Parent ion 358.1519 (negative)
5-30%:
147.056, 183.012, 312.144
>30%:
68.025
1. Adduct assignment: [M+HCOO]-
2. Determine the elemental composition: C16H19N5O2
3. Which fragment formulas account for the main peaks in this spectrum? 312.144 C16H18N5O2-; 147.056 C8H7N2O-; 68.025 C2H2N3-
4. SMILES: CC(=O)N1CCc2cc(C(=O)NCCCn3cncn3)ccc21
5. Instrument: Bruker timsTOF Pro 2
6. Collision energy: 40 eV
7. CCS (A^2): 189.4
